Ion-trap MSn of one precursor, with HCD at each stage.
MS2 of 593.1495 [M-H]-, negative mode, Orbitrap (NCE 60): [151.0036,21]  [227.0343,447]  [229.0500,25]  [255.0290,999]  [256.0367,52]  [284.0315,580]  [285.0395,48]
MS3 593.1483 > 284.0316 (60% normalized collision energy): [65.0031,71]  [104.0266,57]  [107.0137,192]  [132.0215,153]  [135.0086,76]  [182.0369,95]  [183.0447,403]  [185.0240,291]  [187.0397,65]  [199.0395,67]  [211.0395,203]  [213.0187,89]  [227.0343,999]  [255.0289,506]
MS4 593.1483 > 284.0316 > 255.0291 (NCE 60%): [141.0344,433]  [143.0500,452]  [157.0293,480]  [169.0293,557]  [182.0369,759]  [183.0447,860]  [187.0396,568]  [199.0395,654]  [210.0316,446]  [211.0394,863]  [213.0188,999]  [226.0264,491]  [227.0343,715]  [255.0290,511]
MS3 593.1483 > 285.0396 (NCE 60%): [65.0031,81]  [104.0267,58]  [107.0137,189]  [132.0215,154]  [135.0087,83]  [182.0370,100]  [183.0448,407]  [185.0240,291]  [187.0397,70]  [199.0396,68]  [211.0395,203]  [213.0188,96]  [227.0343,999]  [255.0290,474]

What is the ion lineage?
C27H29O15- -(C12H21O9)-> C15H8O6- -(CHO)-> C14H7O5-
C27H29O15- -(C12H20O9)-> C15H9O6-
Question: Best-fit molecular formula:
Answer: C27H30O15
Question: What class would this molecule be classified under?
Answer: Flavonoids / Flavonoid glycosides
Question: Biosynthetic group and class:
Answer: Shikimates and Phenylpropanoids > Flavonoids
Question: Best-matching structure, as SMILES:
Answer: CC1OC(OC2C(Oc3c(-c4ccc(O)cc4)oc4cc(O)cc(O)c4c3=O)OC(CO)C(O)C2O)C(O)C(O)C1O
Question: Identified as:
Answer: kaempferol 3-neohesperidoside
